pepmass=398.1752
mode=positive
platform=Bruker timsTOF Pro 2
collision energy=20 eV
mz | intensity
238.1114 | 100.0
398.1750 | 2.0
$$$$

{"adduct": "[M+H]+", "candidate_formulas": "C21H24ClN5O (+2.5 ppm), C19H20FN7O2 (+4.2 ppm), C17H30F2NO3PS (+6.8 ppm); 98 CHNOPSFCl formulas within 10 ppm", "formula": "C21H24ClN5O", "smiles": "Cc1ccc(-c2noc(C(C)N3CCN(Cc4ccncc4Cl)CC3)n2)cc1"}
